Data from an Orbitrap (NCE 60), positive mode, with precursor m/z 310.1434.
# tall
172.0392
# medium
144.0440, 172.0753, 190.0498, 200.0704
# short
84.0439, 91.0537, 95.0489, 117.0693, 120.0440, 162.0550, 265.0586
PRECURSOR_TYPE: [M+H]+
Mass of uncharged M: 309.1365
What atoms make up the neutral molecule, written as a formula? C19H19NO3
Propose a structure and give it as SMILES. C1=CC2C3CC3C1C1C(=O)N(c3ccccc3OCC)C(=O)C21
Structure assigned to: 2-(2-ethoxyphenyl)hexahydro-4,6-ethenocyclopropa[f]isoindole-1,3(2H,3aH)-dione
